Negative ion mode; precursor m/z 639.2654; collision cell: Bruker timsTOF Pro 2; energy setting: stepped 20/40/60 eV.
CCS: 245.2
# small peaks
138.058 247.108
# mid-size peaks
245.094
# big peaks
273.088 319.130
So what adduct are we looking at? [2M-H]-
Which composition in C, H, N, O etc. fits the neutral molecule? C16H20N2O5
Assigned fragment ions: 319.130 C16H19N2O5-; 273.088 C14H13N2O4-; 245.094 C13H13N2O3-; 138.058 C7H8NO2-
Write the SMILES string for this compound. CCOC(=O)c1cc(NC(=O)C2CCCCC(=O)N2)ccc1O
